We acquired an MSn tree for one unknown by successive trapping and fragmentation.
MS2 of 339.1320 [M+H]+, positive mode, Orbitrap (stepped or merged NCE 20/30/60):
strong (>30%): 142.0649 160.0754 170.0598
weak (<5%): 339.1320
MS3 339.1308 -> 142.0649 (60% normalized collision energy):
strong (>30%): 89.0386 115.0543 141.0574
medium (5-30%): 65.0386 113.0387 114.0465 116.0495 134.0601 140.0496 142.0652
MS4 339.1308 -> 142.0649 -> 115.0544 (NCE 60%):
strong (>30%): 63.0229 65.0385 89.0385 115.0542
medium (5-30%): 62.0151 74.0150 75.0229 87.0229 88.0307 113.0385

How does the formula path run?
C17H18F3N2O2+ -(C7H10F3NO2)-> C10H8N+ -(CHN)-> C9H7+
Identify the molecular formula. C17H17F3N2O2. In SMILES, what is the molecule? n1cccc2cccc(CC(=O)N3CCC(O)(C(F)(F)F)CC3)c12.
